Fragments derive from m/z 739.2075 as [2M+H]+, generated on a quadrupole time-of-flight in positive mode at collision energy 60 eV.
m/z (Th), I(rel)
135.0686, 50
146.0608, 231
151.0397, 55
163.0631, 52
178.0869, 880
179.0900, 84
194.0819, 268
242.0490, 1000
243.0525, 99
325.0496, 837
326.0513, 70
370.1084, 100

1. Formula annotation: C15H19N3O6S
2. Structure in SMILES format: O(C)c1ccc(S(=O)(=O)NC2CC(=O)N(C)C2=O)cc1C(=O)N(C)C
3. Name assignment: 2-methoxy-N,N-dimethyl-5-[(1-methyl-2,5-dioxopyrrolidin-3-yl)sulfamoyl]benzamide
